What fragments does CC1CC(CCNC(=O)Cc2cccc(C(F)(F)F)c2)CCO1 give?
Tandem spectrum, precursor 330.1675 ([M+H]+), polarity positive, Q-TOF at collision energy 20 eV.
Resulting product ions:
| M/Z | int | ion |
| :--- | :--- | :--- |
| 67.055 | 5 | C5H7+ |
| 81.071 | 3 | C6H9+ |
| 97.102 | 2 | C7H13+ |
| 109.102 | 100 | C8H13+ |
| 126.128 | 15 | C8H16N+ |
| 127.112 | 6 | C8H15O+ |
| 144.139 | 11 | C8H18NO+ |
| 159.043 | 5 | C8H6F3+ |
| 184.057 | 5 | C9H8F2NO+ |
| 204.064 | 53 | C9H9F3NO+ |
| 216.064 | 8 | C10H9F3NO+ |
| 230.079 | 5 | C11H11F3NO+ |
| 300.158 | 16 | C16H21F3NO+ |
| 312.158 | 24 | C17H21F3NO+ |
| 330.168 | 39 | C17H23F3NO2+ |
Collision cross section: 177.2
